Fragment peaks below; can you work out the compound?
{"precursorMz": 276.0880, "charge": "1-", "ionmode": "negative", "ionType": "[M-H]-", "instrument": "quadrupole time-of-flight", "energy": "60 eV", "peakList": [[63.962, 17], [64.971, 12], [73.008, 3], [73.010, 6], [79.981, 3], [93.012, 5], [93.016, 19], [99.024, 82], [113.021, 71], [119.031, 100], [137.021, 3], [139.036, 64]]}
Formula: C12H17F2NO2S
Groups: sulfonamide; benzene ring; aryl fluoride
Smiles: CCCS(=O)(=O)NCC(C)c1ccc(F)c(F)c1
Name: N-[2-(3,4-difluorophenyl)propyl]propane-1-sulfonamide
